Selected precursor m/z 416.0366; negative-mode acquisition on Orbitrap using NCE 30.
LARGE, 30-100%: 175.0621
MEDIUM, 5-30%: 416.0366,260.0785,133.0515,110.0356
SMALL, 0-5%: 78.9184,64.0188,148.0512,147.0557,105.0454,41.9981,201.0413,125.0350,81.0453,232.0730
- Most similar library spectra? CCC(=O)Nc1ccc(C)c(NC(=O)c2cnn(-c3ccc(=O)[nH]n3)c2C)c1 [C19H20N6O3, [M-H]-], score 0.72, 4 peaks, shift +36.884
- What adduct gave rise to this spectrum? [M-H]-
- Which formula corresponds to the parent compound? C17H16BrN5O3
- Annotate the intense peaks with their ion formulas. 260.0785 C11H10N5O3-; 175.0621 C8H7N4O-; 133.0515 C6H5N4-
- Assigned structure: Cc1c(C(=O)NCC(O)c2cccc(Br)c2)cnn1-c1ccc(=O)[nH]n1
